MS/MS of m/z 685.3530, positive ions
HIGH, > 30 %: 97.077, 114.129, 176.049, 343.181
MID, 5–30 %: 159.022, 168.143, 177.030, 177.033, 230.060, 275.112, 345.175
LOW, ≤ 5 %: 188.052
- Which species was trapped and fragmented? [2M+H]+
- Give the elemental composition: C15H26N4O3S
- Structure, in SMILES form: CCN(C(=O)CCNS(=O)(=O)c1cn(C)c(C)n1)C1CCCC1
- Instrument: Bruker timsTOF Pro 2
- Energy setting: 60 eV
- CCS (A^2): 253.2
